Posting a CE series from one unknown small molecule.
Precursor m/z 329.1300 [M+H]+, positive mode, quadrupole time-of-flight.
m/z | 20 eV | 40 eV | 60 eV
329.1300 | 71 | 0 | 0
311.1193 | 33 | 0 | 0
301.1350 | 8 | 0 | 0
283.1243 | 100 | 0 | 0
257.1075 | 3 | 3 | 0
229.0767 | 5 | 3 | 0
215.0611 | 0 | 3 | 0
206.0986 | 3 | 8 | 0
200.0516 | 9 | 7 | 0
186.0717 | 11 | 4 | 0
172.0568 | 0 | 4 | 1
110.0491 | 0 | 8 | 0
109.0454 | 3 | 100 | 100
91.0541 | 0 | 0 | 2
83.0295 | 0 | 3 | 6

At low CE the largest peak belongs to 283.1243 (C17H16FN2O+); by high CE, 109.0454 (C7H6F+) is largest.
Formula: C18H17FN2O3
Smiles: O=C(O)c1cc(C(=O)N(Cc2ccccc2F)CC2CC2)ccn1
Name: 4-[(cyclopropylmethyl)[(2-fluorophenyl)methyl]carbamoyl]pyridine-2-carboxylic acid
